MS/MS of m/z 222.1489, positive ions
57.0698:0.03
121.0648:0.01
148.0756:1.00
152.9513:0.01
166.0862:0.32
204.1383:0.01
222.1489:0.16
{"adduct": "[M+H-H2O]+", "neutral_mass": "239.1521", "formula": "C13H21NO3", "precursor_ion": "C13H20NO2+", "diagnostic_ions": "57.0698 = butyl cation", "class": "Benzenoids > Benzene and substituted derivatives > Benzyl alcohols", "smiles": "CC(C)(C)NCC(O)c1ccc(O)c(CO)c1", "name": "Salbutamol", "instrument": "Orbitrap ID-X", "collision_energy": "20% (normalized)"}
